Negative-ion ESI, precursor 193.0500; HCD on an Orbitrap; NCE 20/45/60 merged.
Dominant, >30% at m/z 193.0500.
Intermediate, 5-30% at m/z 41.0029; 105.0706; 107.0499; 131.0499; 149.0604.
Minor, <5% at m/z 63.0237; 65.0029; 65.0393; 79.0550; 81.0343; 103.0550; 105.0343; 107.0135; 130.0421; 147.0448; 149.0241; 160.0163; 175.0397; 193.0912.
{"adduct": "[M-H]-", "formula": "C10H10O4", "smiles": "CC1Cc2cc(O)cc(O)c2C(=O)O1", "name": "6-Hydroxymellein"}
